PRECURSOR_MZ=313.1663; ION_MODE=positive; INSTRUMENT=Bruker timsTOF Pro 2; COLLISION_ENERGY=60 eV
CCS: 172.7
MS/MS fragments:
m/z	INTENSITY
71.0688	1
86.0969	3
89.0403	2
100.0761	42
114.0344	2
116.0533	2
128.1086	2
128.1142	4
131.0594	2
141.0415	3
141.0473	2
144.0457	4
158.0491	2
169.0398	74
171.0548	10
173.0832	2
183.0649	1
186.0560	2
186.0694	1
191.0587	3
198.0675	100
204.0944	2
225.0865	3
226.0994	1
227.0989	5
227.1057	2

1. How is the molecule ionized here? [M+H]+
2. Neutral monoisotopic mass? 312.1586
3. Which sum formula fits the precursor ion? C17H21N4O2+
4. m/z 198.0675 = C11H8N3O+
5. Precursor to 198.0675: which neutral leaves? C6H13NO
6. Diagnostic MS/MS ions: 100.0761 = methylene-morpholinium
7. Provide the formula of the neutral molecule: C17H20N4O2
8. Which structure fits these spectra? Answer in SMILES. c1ccc2c(c1)oc1c(NCCCN3CCOCC3)ncnc12
